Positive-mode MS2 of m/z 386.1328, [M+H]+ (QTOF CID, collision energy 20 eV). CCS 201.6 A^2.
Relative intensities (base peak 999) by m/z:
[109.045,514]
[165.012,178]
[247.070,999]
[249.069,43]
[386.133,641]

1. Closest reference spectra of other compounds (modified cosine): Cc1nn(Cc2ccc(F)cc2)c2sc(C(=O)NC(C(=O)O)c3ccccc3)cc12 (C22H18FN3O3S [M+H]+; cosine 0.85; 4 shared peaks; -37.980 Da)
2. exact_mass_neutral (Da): 385.1260
3. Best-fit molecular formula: C20H20FN3O2S
4. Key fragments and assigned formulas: 247.070 C13H12FN2S+; 109.045 C7H6F+
5. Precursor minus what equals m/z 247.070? C7H9NO2
6. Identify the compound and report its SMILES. Cc1nn(Cc2ccc(F)cc2)c2sc(C(=O)NC3CC34CC(O)C4)cc12
7. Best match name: 1-[(4-fluorophenyl)methyl]-N-{5-hydroxyspiro[2.3]hexan-1-yl}-3-methyl-1H-thieno[2,3-c]pyrazole-5-carboxamide
